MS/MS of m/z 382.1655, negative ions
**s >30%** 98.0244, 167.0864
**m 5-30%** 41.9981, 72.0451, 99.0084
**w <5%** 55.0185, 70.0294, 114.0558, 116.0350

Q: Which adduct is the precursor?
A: [M-H]-
Q: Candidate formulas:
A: C12H23F2N7O5 (-0.3 ppm), C22H25NO5 (-1.3 ppm), C15H27F6NOS (+2.7 ppm), C15H25N7O3S (-3.1 ppm), C12H27Cl2N9O (+3.2 ppm); 35 CHNOPSFCl formulas within 5 ppm
Q: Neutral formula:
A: C22H25NO5
Q: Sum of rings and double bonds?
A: 11
Q: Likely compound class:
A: Biphenyls and derivatives
Q: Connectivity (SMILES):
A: CC(CC(Cc1ccc(-c2ccccc2)cc1)NC(=O)CCC(=O)O)C(=O)O
Q: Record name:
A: Sacubitrilat
Q: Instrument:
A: Orbitrap ID-X
Q: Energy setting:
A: NCE 60
